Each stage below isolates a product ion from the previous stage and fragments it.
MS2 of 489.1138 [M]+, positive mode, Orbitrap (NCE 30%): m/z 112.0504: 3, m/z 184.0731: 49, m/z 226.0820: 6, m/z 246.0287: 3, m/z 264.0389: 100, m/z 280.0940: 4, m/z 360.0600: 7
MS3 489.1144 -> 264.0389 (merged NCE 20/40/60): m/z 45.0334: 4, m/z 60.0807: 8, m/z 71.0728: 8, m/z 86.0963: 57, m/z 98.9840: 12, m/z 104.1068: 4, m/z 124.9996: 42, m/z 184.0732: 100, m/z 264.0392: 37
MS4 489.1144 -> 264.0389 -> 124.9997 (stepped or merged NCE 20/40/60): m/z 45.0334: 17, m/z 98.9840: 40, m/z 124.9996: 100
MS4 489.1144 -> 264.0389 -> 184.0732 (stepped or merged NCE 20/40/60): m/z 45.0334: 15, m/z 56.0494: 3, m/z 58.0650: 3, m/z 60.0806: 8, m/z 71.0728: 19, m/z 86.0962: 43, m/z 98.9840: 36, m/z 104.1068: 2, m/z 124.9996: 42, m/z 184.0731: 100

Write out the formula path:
C14H27N4O11P2+ -(C9H11N3O4)-> C5H16NO7P2+ -(C3H10NO3P)-> C2H6O4P+
C14H27N4O11P2+ -(C9H11N3O4)-> C5H16NO7P2+ -(HO3P)-> C5H15NO4P+
MolecularFormula: C14H27N4O11P2+. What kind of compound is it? Nucleosides, nucleotides, and analogues > Pyrimidine nucleotides > Pyrimidine ribonucleotides. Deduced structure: OC1C(COP(=O)(O)OP(=O)(O)OCC[N+](C)(C)C)OC(n2ccc(N)nc2=O)C1O. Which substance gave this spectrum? CDP-choline. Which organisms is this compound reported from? Homo sapiens, Caenorhabditis elegans.
